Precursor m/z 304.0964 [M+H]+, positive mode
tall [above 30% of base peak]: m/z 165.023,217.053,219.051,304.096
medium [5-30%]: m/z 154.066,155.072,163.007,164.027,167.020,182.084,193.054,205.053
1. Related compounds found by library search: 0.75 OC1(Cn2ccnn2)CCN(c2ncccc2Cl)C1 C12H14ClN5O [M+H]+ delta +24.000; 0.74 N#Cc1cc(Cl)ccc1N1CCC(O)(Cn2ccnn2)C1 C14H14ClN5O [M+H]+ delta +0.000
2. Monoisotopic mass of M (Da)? 303.0887
3. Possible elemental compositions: C14H14ClN5O (+1.4 ppm), C8H18FN3O6S (-3.0 ppm), C9H22NO6PS (-4.7 ppm), C13H18ClNO5 (+5.9 ppm), C15H9N7O (+7.5 ppm); 53 CHNOPSFCl formulas within 10 ppm
4. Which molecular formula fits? C14H14ClN5O
5. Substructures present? alcohol; aniline nitrogen; nitrile; benzene ring; pyrrolidine; aryl chloride
6. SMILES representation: N#Cc1ccc(Cl)cc1N1CCC(O)(Cn2ccnn2)C1
7. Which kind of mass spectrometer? Bruker timsTOF Pro 2
8. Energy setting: stepped 20/40/60 eV
9. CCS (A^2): 167.4
